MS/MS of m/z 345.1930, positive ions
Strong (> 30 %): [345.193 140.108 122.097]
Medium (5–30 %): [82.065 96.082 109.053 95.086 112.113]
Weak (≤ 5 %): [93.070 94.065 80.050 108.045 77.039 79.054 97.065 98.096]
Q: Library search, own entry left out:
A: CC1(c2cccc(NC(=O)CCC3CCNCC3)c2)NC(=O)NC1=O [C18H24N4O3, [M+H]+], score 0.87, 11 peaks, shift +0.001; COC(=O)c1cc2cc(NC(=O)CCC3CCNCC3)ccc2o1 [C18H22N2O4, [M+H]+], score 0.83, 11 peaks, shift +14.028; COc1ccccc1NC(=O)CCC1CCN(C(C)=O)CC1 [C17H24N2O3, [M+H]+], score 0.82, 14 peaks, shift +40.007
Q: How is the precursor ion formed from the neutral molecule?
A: [M+H]+
Q: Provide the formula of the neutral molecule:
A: C18H24N4O3
Q: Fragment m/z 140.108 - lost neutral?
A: C10H11N3O2
Q: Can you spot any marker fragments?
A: 77.039 = phenyl
Q: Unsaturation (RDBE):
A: 9
Q: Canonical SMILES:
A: O=C(CCC1CCNCC1)Nc1ccc(OCc2nc(C)no2)cc1
Q: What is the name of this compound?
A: N-{4-[(3-methyl-1,2,4-oxadiazol-5-yl)methoxy]phenyl}-3-(piperidin-4-yl)propanamide
Q: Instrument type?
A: Bruker timsTOF Pro 2
Q: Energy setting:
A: stepped 20/40/60 eV
Q: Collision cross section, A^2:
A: 179.3
